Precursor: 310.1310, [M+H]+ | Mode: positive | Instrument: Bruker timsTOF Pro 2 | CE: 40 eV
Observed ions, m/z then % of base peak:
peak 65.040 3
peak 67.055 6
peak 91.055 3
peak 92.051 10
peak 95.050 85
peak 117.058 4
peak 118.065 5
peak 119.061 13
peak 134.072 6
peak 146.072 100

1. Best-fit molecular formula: C16H15N5O2
2. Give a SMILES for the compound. Cc1cnc2c(cnn2Cc2nc(C(C)c3ccco3)no2)c1
3. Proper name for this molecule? 3-[1-(furan-2-yl)ethyl]-5-({5-methyl-1H-pyrazolo[3,4-b]pyridin-1-yl}methyl)-1,2,4-oxadiazole
